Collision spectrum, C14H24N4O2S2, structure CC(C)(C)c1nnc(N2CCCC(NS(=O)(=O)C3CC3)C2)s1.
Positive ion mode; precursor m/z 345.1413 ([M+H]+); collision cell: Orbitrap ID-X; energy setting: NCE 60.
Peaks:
57.0698, 0.15
84.9853, 0.15
141.0480, 0.51
170.0746, 1.00
196.0903, 0.44
209.0983, 0.13
210.1061, 0.14
224.1218, 0.77
